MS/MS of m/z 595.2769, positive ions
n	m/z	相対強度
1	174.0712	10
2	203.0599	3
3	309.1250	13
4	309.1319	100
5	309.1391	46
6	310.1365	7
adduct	[2M+Na]+
formula	C15H18N4O2
smiles	[nH]1ccnc1C1(NC(=O)c2ccc(C)c(C)n2)CCOC1
instrument	Bruker timsTOF Pro 2
collision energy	stepped 20/40/60 eV
